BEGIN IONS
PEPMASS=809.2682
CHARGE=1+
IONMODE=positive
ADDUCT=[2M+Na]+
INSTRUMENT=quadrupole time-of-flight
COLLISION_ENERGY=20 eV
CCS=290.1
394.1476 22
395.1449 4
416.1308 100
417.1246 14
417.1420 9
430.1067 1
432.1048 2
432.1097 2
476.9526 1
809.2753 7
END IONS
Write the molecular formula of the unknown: C18H18F3N5O2
Write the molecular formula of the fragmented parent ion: C36H36F6N10NaO4+
